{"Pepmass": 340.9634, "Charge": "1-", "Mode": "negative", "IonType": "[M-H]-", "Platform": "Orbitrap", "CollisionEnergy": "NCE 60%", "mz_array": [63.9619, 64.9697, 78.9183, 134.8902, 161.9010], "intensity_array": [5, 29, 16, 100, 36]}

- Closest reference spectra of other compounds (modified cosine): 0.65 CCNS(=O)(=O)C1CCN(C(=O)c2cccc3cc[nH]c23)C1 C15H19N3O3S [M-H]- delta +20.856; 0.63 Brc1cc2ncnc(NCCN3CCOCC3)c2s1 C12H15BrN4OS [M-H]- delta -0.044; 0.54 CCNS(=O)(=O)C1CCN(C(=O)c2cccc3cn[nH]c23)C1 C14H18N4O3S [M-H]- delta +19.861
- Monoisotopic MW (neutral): 341.9707
- Formula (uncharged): C9H15BrN2O3S2
- Compound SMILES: CC(C)CC(O)CNS(=O)(=O)c1sncc1Br
